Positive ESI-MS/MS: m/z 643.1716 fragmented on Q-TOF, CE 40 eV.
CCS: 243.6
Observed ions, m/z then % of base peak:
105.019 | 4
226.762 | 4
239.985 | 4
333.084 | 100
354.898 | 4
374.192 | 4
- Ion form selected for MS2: [2M+Na]+
- Monoisotopic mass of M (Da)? 310.0922
- Neutral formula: C13H18N4OS2
- Precursor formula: C26H36N8NaO2S4+
- Name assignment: N-ethyl-5-{[(4-methoxy-3,5-dimethylpyridin-2-yl)methyl]sulfanyl}-1,3,4-thiadiazol-2-amine
- Structural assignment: CCNc1nnc(SCc2ncc(C)c(OC)c2C)s1
